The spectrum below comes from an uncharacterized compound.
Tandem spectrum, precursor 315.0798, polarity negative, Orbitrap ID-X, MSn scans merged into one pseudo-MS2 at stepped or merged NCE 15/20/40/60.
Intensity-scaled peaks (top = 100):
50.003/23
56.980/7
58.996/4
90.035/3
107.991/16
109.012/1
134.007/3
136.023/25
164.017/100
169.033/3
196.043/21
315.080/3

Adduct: [M-H]-
Formula: C16H16N2O3S
Smiles: COC(=O)c1c(NC(=O)Nc2ccccc2)sc2c1CCC2
Name: methyl 2-[(phenylcarbamoyl)amino]-5,6-dihydro-4H-cyclopenta[b]thiophene-3-carboxylate
